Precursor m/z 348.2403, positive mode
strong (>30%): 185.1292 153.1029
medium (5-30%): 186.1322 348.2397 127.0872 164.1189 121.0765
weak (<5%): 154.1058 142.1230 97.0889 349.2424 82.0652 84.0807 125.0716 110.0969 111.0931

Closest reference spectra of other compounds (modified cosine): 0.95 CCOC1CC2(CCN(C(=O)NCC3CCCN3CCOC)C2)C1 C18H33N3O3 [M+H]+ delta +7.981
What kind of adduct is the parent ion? [M+H]+
What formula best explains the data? C18H29N5O2
Substructure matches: methoxy; tertiary amine; urea; pyridine; piperazine; pyrrolidine
Write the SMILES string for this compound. COCCN1CCCC1CNC(=O)N1CCN(c2ccccn2)CC1
Instrument: Bruker timsTOF Pro 2
Which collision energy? stepped 20/40/60 eV
Collision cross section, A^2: 187.9
